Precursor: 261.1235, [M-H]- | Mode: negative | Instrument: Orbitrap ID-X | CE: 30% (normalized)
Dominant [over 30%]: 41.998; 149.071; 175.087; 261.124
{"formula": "C14H18N2O3", "groups": "carboxylic acid, amide, pyridine", "smiles": "Cc1cc(C)nc(C(=O)NC2CC(CC(=O)O)C2)c1", "name": "2-[3-(4,6-dimethylpyridine-2-amido)cyclobutyl]acetic acid"}
